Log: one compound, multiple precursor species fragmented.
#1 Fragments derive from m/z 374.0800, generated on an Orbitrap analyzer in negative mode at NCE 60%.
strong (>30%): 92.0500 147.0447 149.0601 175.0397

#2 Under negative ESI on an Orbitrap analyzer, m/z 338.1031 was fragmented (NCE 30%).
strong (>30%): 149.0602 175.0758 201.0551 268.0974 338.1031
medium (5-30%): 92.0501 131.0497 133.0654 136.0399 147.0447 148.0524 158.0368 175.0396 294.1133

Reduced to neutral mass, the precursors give 339.1106 from 374.0800 as [M+Cl]-; 339.1104 from 338.1031 as [M-H]-.
formula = C19H17NO5
fragments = from the [M-H]- precursor, 294.1133 C18H16NO3-; 268.0974 C16H14NO3-; 201.0551 C12H9O3-; 175.0758 C11H11O2-; 149.0602 C9H9O2-
smiles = O=C(O)c1ccc(NC(=O)C2CC2c2ccc3c(c2)OCCO3)cc1
